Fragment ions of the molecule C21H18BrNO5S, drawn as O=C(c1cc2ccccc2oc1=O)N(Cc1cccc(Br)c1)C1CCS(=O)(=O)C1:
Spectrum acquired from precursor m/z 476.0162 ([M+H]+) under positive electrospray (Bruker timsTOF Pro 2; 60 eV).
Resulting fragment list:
"m/z","intensité"
"89.0383","5"
"90.0465","14"
"168.9652","100"
"173.0240","12"
